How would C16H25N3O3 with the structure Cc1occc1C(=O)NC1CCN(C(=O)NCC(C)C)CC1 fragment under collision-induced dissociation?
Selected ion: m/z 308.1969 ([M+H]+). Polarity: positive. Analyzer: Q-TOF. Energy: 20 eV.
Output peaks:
above 30% of base peak:
109.0291,209.1292,235.1081,308.1973
5-30%:
84.0810
below 5%:
127.0872,183.1501,192.1022
Ion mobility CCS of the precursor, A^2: 174.6
